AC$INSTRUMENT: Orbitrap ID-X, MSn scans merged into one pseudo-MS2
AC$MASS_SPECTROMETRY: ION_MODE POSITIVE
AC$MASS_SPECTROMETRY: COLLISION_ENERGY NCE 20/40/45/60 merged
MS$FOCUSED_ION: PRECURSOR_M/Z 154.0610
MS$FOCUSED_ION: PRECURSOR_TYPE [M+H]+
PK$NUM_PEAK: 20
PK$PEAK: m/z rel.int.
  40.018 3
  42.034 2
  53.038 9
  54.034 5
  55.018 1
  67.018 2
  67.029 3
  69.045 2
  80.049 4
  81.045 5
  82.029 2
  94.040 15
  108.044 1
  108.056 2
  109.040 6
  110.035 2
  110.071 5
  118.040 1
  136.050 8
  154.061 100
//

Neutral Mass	153.0538
Candidate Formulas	C6H7N3O2 (-0.7 ppm)
Formula	C6H7N3O2
Neutral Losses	H2O (water) to 136.050, CO2 (carbon dioxide) to 110.071
Smiles	O=C(O)c1cnn2c1NCC2
